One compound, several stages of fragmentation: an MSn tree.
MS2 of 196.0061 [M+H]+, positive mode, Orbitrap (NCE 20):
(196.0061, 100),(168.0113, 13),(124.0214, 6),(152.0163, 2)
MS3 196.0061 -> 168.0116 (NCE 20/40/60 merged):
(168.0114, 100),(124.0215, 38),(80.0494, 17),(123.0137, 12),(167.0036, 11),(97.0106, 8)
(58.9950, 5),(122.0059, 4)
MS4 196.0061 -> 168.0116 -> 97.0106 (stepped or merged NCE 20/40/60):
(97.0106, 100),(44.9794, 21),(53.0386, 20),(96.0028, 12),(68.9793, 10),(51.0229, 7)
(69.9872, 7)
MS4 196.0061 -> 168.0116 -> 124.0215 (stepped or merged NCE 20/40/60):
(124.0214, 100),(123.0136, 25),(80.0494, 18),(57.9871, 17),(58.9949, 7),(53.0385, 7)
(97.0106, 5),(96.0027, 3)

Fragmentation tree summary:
C8H6NO3S+ -(CO)-> C7H6NO2S+ -(CO2)-> C6H6NS+
1. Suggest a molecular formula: C8H5NO3S
2. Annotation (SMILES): O=C(O)c1cnc(-c2ccoc2)s1
3. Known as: 2-(furan-3-yl)-1,3-thiazole-5-carboxylic acid
